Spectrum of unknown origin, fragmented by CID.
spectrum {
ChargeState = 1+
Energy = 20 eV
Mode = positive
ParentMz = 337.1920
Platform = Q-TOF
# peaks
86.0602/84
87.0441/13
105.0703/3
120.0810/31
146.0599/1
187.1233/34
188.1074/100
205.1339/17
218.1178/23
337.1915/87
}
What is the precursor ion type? [M+H]+
What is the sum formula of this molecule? C21H24N2O2
Which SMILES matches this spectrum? Cc1ccccc1CC(=O)NCCCC(=O)N1Cc2ccccc2C1
